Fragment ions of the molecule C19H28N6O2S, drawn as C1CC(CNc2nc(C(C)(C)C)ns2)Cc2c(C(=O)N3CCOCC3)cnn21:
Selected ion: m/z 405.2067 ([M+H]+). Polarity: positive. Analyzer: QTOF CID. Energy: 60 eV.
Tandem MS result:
+++ [30-100%]:
147.0566 [C8H7N2O+], 161.0719 [C9H9N2O+], 203.0938 [C10H11N4O+]
++ [5-30%]:
133.0769 [C8H9N2+], 172.0515 [C9H6N3O+], 174.0614, 176.0830 [C9H10N3O+], 193.0441, 202.0862, 207.0711, 218.0390, 235.0656
CCS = 196.1
